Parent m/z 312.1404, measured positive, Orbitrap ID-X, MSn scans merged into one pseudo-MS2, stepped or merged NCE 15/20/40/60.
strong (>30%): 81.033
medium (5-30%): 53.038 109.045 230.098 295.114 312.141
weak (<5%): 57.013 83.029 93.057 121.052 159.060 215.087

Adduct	[M+H]+
Formula	C19H18FNO2
Smiles	Fc1ccccc1COc1cccc(CNCc2ccco2)c1
